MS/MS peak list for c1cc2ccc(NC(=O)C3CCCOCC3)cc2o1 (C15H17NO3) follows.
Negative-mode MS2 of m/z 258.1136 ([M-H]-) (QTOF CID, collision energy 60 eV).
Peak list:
103.0421 29
104.0506 100 C7H6N-
132.0450 22 C8H6NO-
Collision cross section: 164.0
